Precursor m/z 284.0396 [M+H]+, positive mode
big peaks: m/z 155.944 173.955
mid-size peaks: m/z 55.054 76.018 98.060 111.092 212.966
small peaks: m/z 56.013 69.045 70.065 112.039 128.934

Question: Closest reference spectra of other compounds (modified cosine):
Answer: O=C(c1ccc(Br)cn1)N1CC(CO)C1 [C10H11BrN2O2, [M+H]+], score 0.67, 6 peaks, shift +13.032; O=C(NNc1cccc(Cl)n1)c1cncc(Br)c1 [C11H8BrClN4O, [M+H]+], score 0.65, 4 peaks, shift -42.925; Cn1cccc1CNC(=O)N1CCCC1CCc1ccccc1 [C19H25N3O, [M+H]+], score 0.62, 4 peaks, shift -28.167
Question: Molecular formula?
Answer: C11H14BrN3O
Question: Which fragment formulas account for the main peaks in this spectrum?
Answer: 155.944 C5H3BrN+, 98.060 C5H8NO+, 55.054 C4H7+
Question: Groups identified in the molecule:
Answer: urea, pyridine, pyrrolidine, aryl bromide
Question: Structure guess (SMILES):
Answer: CN(C(=O)N1CCCC1)c1ccc(Br)cn1
Question: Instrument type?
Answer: Orbitrap ID-X
Question: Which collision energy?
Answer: 60% (normalized)
